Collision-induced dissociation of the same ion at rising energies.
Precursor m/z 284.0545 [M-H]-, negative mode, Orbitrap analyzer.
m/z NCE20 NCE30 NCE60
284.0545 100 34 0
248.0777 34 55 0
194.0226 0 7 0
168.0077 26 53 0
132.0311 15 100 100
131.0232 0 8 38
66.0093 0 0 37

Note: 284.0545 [C10H11ClN5O3-] is the top peak at low CE, replaced by 132.0311 [C5H2N5-] once the energy is high.
Deduce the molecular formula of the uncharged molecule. C10H12ClN5O3
Structure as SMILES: C1C(O)C(CO)OC1n1cnc2c(N)nc(Cl)nc21
Identify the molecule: Cladribine
